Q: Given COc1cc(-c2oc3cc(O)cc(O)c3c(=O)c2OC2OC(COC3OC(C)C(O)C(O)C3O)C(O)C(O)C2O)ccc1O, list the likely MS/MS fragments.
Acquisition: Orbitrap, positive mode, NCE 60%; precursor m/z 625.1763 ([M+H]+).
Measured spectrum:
317.0661 100
302.0426 57
85.0281 27
71.0489 23
285.0399 17
274.0477 15
153.0181 13
257.0444 8
229.0498 7
57.0333 6
246.0521 4
273.0401 4
97.0283 4
69.0333 3
165.0181 3
139.0388 2
151.0388 2
61.0282 2
228.0424 2
